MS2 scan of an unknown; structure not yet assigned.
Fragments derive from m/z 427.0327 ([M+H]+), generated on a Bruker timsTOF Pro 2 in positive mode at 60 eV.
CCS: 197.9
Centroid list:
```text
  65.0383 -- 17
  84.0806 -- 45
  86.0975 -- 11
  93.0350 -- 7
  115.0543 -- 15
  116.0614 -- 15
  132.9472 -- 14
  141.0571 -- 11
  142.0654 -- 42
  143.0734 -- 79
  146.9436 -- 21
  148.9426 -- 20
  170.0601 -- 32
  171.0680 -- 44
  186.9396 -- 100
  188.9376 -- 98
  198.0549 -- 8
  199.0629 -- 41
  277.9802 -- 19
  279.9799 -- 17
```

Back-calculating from [M+H]+, 427.0327 - 1.0073 yields a neutral mass of 426.0254 Da.
The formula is C17H19BrN2O4S (+1.3 ppm, RDBE 9).
Fragment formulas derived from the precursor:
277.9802 C12H9BrNO2+, loss of C5H11NO2S
199.0629 C12H9NO2+, loss of C5H11BrNO2S
198.0549 C12H8NO2+, loss of C5H12BrNO2S
186.9396 C6H4BrO2+, loss of C11H16N2O2S
170.0601 C11H8NO+, loss of C6H12BrNO3S
146.9436 C4H4BrO+, loss of C13H16N2O3S
86.0975 C5H12N+, loss of C12H8BrNO4S
84.0806 C5H10N+, loss of C12H10BrNO4S; tetrahydropyridinium (piperidine type)
65.0383 C5H5+, loss of C12H15BrN2O4S
Fragmentation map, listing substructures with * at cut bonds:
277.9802 *c1ccc(NC(=O)c2oc(Br)cc2C)cc1
199.0629 *c1ccc(NC(=O)c2oc(*)cc2C)cc1
198.0549 *c1ccc(NC(=O)c2oc(*)cc2C)cc1
186.9396 *C(=O)c1oc(Br)cc1C
Identified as Cc1cc(Br)oc1C(=O)Nc1ccc(S(=O)(=O)N2CCCCC2)cc1 (molecular formula C17H19BrN2O4S).
